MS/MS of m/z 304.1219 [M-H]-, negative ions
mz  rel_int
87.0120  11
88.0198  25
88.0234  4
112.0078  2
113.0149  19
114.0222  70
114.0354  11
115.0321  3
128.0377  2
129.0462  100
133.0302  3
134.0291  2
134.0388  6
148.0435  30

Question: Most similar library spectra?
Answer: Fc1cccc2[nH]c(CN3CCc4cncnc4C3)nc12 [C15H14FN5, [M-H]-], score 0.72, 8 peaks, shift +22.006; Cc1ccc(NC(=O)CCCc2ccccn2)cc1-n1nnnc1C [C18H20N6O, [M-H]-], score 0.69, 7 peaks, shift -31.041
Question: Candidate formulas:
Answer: C14H16FN5O2 (+1.2 ppm), C11H20ClF4N3 (+3.2 ppm), C12H15F4N5 (+9.2 ppm); 30 CHNOPSFCl formulas within 10 ppm
Question: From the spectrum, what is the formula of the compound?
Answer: C14H16FN5O2
Question: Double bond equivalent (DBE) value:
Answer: 9
Question: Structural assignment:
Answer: c1(C)nnnn1-c1ccc(C(=O)NC2CCCOC2)c(F)c1
Question: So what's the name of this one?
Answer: 2-fluoro-4-(5-methyl-1H-1,2,3,4-tetrazol-1-yl)-N-(oxan-3-yl)benzamide
Question: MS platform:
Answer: Bruker timsTOF Pro 2
Question: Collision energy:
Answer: 60 eV
Question: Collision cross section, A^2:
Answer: 176.8
